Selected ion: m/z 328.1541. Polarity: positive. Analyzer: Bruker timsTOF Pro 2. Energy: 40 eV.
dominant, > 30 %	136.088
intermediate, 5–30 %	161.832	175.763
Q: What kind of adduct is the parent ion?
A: [M+H]+
Q: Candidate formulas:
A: C19H21NO4 (-0.7 ppm), C14H24F3NO2S (-3.5 ppm), C9H19F6N5O (-7.8 ppm), C12H21ClF3N5 (+9.4 ppm); 39 CHNOPSFCl formulas within 10 ppm
Q: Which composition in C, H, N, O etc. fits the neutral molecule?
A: C19H21NO4
Q: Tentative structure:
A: CC1CCN(C(=O)Cc2ccc(C(=O)O)cc2)C(c2ccco2)C1
Q: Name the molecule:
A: 4-{2-[2-(furan-2-yl)-4-methylpiperidin-1-yl]-2-oxoethyl}benzoic acid
